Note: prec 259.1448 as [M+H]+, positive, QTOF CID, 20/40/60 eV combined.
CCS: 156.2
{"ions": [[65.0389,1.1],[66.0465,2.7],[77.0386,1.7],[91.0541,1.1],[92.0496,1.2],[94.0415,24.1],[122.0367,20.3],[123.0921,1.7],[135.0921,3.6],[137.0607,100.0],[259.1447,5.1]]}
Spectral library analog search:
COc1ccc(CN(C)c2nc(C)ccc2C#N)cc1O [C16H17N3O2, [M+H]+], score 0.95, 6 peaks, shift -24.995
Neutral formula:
C15H18N2O2
Major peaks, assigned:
137.0607 C8H9O2+; 135.0921 C8H11N2+; 122.0367 C7H6O2+; 94.0415 C6H6O+
Give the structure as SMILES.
COc1ccc(CN(C)c2cccc(C)n2)cc1O
Known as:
2-methoxy-5-{[methyl(6-methylpyridin-2-yl)amino]methyl}phenol
